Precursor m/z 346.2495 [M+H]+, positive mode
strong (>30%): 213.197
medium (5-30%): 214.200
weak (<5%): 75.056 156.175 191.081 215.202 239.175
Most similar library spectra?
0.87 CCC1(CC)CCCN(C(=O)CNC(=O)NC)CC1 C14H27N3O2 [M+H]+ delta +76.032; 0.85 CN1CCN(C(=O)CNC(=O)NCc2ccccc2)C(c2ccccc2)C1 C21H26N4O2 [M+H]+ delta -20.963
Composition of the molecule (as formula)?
C20H31N3O2
Can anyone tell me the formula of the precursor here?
C20H32N3O2+
Functional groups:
amide; urea; benzene ring
Top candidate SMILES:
CC(C)CC1(CNC(=O)CNC(=O)NCc2ccccc2)CCCC1
Instrument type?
Bruker timsTOF Pro 2
Energy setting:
20 eV
CCS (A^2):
193.6
